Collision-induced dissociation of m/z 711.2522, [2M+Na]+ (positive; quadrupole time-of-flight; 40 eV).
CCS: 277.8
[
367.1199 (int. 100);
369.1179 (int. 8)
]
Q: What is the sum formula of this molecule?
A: C17H20N4O2S
Q: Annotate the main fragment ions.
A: 367.1199 C17H20N4NaO2S+
